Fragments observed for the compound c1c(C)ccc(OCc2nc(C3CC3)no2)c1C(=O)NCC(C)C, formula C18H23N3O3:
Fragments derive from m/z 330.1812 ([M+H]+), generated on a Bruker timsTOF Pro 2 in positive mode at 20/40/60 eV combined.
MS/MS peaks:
330.182 (51); 257.093 (100); 229.098 (53); 146.060 (62); 135.044 (31); 134.037 (17); 116.050 (11); 95.061 (79)
